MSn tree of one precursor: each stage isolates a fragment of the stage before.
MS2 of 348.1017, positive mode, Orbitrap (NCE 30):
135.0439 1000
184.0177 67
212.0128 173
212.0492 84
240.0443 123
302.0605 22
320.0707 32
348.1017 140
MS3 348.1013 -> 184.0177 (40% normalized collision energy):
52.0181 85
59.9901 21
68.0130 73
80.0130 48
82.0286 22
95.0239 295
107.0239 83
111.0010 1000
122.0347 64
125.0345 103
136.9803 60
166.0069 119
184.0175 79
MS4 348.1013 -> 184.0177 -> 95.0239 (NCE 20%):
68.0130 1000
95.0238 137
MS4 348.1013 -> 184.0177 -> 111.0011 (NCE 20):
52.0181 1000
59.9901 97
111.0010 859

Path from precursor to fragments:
C16H18N3O4S+ -(C10H12O2)-> C6H6N3O2S+ -(C2H3NO2)-> C4H3N2S+
- Which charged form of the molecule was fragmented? [M+H]+
- What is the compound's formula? C16H17N3O4S
- Propose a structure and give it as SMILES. CCOC(=O)c1cnc(SCC(=O)c2ccc(OC)cc2)nc1N
